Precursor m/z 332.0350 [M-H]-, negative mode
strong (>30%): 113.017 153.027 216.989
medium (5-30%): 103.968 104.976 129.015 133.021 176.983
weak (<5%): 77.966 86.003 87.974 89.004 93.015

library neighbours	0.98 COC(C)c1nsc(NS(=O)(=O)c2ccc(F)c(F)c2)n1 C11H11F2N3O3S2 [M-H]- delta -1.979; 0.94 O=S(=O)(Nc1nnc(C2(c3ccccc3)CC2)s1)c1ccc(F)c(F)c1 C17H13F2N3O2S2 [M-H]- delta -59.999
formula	C12H13F2N3O2S2
smiles	CC(C)(C)c1nsc(NS(=O)(=O)c2ccc(F)c(F)c2)n1
instrument	Bruker timsTOF Pro 2
collision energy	60 eV
ccs	169.3
